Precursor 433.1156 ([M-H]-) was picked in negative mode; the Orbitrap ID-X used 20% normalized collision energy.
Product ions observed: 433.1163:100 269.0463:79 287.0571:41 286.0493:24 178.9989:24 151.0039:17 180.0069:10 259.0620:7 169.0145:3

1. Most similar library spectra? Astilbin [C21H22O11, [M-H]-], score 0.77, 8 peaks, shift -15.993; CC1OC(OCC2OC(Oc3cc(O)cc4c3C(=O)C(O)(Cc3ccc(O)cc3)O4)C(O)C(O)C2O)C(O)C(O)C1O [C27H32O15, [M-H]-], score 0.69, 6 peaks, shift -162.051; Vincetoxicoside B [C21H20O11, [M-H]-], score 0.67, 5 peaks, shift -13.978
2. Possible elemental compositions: C22H18N4O6 (+0.6 ppm), C24H28Cl2OS (-2.1 ppm), C21H22O10 (+3.6 ppm), C23H19FN4O2S (+3.7 ppm), C13H17F3N10O2S (+4.6 ppm); 132 CHNOPSFCl formulas within 5 ppm
3. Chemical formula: C21H22O10
4. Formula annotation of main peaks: 287.0571 C15H11O6-; 286.0493 C15H10O6-; 269.0463 C15H9O5-; 259.0620 C14H11O5-; 180.0069 C8H4O5-; 178.9989 C8H3O5-; 169.0145 C7H5O5-; 151.0039 C7H3O4-
5. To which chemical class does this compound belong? Flavonoid glycosides
6. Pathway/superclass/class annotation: Shikimates and Phenylpropanoids > Flavonoids
7. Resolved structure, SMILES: CC1OC(OC2C(=O)c3c(O)cc(O)cc3OC2c2ccc(O)cc2)C(O)C(O)C1O
8. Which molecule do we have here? Isoengeletin
